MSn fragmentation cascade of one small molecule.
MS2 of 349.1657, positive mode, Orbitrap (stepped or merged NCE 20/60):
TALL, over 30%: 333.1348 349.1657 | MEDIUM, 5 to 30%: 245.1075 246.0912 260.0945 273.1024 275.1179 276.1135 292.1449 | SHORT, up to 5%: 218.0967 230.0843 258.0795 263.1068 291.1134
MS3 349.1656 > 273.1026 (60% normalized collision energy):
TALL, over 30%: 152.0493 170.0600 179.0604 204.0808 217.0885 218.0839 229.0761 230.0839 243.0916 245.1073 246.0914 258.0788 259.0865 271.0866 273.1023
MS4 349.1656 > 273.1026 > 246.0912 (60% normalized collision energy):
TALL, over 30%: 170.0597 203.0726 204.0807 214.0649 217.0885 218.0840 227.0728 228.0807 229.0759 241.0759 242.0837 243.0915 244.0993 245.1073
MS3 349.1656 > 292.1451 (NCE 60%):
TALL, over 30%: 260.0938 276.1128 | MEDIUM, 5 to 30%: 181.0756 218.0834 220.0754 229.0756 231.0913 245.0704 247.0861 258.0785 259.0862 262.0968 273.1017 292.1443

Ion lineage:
C20H21N4O2+ -(C2H8N2O)-> C18H13N2O+ -(CHN)-> C17H12NO+
C20H21N4O2+ -(C2H3NO)-> C18H18N3O+
{"adduct": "[M+H]+", "formula": "C20H20N4O2", "smiles": "CCc1c(-c2ccc(C(=O)NC)nc2)cnc(N)c1-c1ccc(O)cc1"}
